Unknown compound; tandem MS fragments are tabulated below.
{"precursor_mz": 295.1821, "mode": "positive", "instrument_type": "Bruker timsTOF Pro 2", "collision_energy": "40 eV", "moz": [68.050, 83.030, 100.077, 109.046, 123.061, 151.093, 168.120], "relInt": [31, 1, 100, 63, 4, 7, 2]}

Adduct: [M+H]+
Precursor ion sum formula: C16H24FN2O2+
Identify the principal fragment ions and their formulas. 151.093 C10H12F+, 123.061 C8H8F+, 109.046 C7H6F+, 100.077 C5H10NO+, 68.050 C4H6N+
Determine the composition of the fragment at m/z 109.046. C7H6F+
Neutral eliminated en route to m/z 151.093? C6H12N2O2
Any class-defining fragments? 109.046 = fluorobenzyl
Which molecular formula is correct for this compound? C16H23FN2O2
functional_groups: amide; methoxy; secondary amine; benzene ring; pyrrolidine; aryl fluoride
Annotated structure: COC1CNC(C(=O)NCC(C)(C)c2ccccc2F)C1
